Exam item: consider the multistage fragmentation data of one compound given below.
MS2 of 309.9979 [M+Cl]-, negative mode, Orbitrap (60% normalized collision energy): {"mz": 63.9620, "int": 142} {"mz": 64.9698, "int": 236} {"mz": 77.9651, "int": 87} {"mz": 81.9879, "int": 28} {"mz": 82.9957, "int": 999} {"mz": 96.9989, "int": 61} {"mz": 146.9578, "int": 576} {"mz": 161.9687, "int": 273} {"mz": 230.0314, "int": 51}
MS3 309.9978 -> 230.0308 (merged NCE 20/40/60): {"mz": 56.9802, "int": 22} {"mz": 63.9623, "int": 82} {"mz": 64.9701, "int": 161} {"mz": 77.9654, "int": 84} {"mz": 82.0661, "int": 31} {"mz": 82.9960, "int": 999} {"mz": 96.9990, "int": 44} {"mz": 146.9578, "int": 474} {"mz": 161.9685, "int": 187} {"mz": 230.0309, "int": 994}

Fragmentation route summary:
C10H13ClNO4S2- -(CHClO2)-> C9H12NO2S2-
Question: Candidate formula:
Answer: C10H13NO4S2
Question: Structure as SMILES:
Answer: O=C(O)C1CCN(S(=O)(=O)c2cccs2)CC1
